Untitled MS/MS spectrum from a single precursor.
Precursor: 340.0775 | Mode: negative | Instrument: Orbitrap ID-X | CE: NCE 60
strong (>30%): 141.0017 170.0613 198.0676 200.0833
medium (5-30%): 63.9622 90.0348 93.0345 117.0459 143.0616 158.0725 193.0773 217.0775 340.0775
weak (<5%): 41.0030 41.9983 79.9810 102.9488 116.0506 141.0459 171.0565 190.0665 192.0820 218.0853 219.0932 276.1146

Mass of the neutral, [M-H]- basis: 340.0775 + 1.0073 = 341.0848 Da
5 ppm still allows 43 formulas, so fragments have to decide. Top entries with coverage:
C14H16FN3O4S +0.6 ppm, 97%
C13H14F2N5O2P -1.6 ppm, 81%
C10H21ClN5O2PS +1.7 ppm, 91%
C9H17ClFN7O2S +3.2 ppm, 92%
C17H15N3O3S +4.0 ppm, 100%
Record: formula C17H15N3O3S; mass accuracy +4.0 ppm; RDBE 12; chosen by fragment support.
Fragment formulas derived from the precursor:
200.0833 C11H10N3O-, loss of C6H4O2S
198.0676 C11H8N3O-, loss of C6H6O2S
170.0613 C11H8NO-, loss of C6H6N2O2S
158.0725 C9H8N3-, loss of C8H6O3S
141.0017 C6H5O2S-, loss of C11H9N3O
90.0348 C6H4N-, loss of C11H10N2O3S
63.9622 O2S-, loss of C17H14N3O
Substructures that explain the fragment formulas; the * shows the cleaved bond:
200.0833 *Nc1ccccc1-c1ccc(=O)n(C)n1
198.0676 *Nc1ccccc1-c1ccc(=O)n(C)n1
141.0017 *S(=O)(=O)c1ccccc1
90.0348 *Nc1ccccc1*
Structure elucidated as Cn1nc(-c2ccccc2NS(=O)(=O)c2ccccc2)ccc1=O; its formula is C17H15N3O3S.
